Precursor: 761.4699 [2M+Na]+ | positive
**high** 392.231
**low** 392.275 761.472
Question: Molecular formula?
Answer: C22H31N3O2
Question: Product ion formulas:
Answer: 392.231 C22H31N3NaO2+
Question: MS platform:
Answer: Bruker timsTOF Pro 2
Question: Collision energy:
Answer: 20 eV
Question: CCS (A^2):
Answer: 271.7
